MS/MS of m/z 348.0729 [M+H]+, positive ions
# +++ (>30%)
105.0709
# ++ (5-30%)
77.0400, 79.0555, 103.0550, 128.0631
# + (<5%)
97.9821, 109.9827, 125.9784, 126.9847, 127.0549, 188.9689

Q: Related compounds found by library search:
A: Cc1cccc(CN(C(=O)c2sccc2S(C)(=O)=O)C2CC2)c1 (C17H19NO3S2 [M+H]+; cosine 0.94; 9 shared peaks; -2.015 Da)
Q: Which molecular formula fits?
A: C17H17NO3S2
Q: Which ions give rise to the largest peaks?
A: 128.0631 C10H8+, 105.0709 C8H9+, 103.0550 C8H7+, 79.0555 C6H7+, 77.0400 C6H5+
Q: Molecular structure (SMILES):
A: C(C#C)N(Cc1ccc(C)cc1)C(=O)c1sccc1S(C)(=O)=O
Q: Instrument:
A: Bruker timsTOF Pro 2
Q: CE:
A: 60 eV
Q: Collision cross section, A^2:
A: 179.1
